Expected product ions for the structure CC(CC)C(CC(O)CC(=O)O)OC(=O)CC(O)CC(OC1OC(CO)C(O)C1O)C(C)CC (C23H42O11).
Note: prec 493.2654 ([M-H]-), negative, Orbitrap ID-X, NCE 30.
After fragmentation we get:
59.0136 26 C2H3O2-
71.0137 4 C3H3O2-
89.0243 8 C3H5O3-
131.0352 2 C5H7O4-
149.0457 2 C5H9O5-
153.0919 5 C9H13O2-
171.1024 25 C9H15O3-
181.0503 4 C9H9O4-
189.1127 12 C9H17O4-
225.0760 100 C11H13O5-
231.1227 9 C11H19O5-
321.1532 40
493.2618 3
